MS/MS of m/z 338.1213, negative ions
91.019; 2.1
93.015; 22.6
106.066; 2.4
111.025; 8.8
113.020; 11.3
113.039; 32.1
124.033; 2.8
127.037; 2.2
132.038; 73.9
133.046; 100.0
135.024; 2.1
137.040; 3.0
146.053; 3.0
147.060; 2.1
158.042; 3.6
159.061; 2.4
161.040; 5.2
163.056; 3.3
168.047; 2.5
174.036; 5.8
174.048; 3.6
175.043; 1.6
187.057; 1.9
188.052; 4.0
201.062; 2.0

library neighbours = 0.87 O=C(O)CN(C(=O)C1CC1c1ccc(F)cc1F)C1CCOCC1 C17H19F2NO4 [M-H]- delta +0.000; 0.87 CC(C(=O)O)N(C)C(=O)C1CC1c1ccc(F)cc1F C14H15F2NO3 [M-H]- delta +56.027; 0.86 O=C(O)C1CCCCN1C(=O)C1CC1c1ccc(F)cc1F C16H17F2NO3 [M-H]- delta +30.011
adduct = [M-H]-
formula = C17H19F2NO4
smiles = O=C(O)CN(C(=O)C1CC1c1c(F)cccc1F)C1CCOCC1
instrument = Bruker timsTOF Pro 2
collision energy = 60 eV
ccs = 183.0
